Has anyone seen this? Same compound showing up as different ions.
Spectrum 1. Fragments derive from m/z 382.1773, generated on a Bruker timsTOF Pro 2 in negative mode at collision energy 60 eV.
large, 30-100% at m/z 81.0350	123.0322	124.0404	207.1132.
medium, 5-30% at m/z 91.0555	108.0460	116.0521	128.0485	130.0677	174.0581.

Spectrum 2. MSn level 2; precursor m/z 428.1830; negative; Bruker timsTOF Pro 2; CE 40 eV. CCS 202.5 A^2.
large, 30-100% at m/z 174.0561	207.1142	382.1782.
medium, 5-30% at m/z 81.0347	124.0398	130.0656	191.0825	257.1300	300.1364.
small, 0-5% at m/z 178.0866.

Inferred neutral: 383.1846 from 382.1773 as [M-H]-, 383.1848 from 428.1830 as [M+HCOO]-
1. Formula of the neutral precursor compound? C21H25N3O4
2. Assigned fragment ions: from the [M+HCOO]- precursor, 382.1782 C21H24N3O4-; 207.1142 C11H15N2O2-; 191.0825 C10H11N2O2-; 174.0561 C10H8NO2-; 124.0398 C6H6NO2-
3. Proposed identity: 2-methyl-N-(1-{2-[(2-methylphenyl)formamido]acetyl}piperidin-4-yl)furan-3-carboxamide
4. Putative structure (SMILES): C1CC(NC(=O)c2ccoc2C)CCN1C(=O)CNC(=O)c1ccccc1C
